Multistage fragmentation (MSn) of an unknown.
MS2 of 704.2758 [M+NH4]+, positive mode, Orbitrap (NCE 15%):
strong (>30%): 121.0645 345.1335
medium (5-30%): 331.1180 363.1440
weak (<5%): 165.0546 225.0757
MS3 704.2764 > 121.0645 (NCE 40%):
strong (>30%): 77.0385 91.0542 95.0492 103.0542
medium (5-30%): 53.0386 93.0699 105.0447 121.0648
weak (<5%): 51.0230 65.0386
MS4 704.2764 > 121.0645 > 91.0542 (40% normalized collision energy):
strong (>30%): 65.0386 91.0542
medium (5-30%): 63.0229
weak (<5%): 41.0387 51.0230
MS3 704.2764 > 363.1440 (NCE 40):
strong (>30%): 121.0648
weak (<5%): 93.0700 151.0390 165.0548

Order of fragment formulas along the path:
C31H46NO17+ -(C23H37NO16)-> C8H9O+ -(CH2O)-> C7H7+
C31H46NO17+ -(C12H23NO10)-> C19H23O7+
Empirical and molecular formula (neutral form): C31H42O17. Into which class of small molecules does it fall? Prenol lipids / Terpene glycosides. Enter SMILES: CC=C1C(OC2OC(COC3OC(CO)C(O)C(O)C3O)C(O)C(O)C2O)OC=C(C(=O)OC)C1CC(=O)OCCc1ccc(O)cc1. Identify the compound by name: Excelside b. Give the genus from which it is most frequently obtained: Fraxinus.
